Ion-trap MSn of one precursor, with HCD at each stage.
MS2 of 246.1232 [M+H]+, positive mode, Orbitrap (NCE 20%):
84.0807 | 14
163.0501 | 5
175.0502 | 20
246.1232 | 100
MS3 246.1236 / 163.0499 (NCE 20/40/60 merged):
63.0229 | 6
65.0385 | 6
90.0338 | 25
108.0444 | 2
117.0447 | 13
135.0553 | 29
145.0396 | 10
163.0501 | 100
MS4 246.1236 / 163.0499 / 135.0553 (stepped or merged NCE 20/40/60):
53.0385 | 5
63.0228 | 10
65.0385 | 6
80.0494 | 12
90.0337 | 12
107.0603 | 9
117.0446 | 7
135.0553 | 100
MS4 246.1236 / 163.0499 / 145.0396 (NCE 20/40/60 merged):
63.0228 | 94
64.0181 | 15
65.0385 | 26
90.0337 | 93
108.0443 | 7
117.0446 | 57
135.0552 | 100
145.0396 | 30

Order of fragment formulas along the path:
C13H16N3O2+, minus C5H9N gives C8H7N2O2+, minus CO gives C7H7N2O+
C13H16N3O2+, minus C5H9N gives C8H7N2O2+, minus H2O gives C8H5N2O+
Formula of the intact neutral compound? C13H15N3O2
Output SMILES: C1CCN(Cc2cn3cccc(C(=O)O)c3n2)C1
